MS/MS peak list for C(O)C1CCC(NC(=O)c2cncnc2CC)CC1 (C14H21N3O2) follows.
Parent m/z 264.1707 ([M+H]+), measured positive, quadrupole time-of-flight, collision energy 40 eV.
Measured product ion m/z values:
strong (>30%): 135.056 [C7H7N2O+]
medium (5-30%): 80.050 [C5H6N+] 95.086 [C7H11+] 107.060 [C6H7N2+] 108.045 [C6H6NO+] 109.075 [C6H9N2+] 110.060 [C6H8NO+] 152.083 [C7H10N3O+]
CCS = 172.4
